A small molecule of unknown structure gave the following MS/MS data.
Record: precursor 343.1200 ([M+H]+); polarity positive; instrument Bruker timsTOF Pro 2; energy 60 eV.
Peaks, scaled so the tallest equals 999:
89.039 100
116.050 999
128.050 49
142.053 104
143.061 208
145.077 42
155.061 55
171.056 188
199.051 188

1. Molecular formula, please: C20H14N4O2
2. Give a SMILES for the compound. O=C(Nc1cccc2cccnc12)c1ccc(-c2ccccn2)[nH]c1=O
